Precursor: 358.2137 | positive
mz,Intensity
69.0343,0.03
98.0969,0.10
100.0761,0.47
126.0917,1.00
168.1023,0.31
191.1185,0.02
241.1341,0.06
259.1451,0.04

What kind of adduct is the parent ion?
[M+H]+
Neutral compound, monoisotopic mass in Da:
357.2052
Elemental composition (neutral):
C20H27N3O3
Main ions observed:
241.1341 C15H17N2O+, 168.1023 C9H14NO2+, 126.0917 C7H12NO+, 100.0761 C5H10NO+, 98.0969 C6H12N+
Structure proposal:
CC(CC(=O)Nc1cccc(N2CCCCC2=O)c1)N1CCCCC1=O
MS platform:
Bruker timsTOF Pro 2
Collision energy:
40 eV
